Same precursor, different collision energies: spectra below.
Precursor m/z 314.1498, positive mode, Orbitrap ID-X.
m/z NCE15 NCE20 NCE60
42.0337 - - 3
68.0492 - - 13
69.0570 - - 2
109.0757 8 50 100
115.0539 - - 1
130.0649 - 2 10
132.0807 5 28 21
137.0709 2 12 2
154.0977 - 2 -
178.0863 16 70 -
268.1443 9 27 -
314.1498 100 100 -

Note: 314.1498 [C17H20N3O3+] is the top peak at low CE, replaced by 109.0757 [C6H9N2+] once the energy is high.
adduct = [M+H]+
formula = C17H19N3O3
smiles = Cc1n[nH]c(C)c1CC(=O)N1Cc2ccccc2C(C(=O)O)C1
